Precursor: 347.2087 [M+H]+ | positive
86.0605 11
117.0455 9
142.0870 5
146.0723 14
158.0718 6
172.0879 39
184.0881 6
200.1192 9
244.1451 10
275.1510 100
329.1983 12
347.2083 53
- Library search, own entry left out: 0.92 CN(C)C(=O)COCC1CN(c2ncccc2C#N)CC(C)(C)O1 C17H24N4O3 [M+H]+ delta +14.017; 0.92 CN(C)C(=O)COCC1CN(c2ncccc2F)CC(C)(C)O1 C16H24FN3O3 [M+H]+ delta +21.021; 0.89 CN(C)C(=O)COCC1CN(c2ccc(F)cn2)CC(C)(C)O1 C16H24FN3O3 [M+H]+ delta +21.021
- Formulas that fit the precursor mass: C18H26N4O3 (+2.7 ppm), C16H23FN8 (-4.5 ppm), C15H30ClF3N2O (+4.5 ppm); 27 CHNOPSFCl formulas within 10 ppm
- Which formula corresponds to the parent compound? C18H26N4O3
- Give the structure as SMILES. Cc1ccnc(N2CC(COCC(=O)N(C)C)OC(C)(C)C2)c1C#N
- Instrument: Bruker timsTOF Pro 2
- Energy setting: 20/40/60 eV combined
- Collision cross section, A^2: 182.0
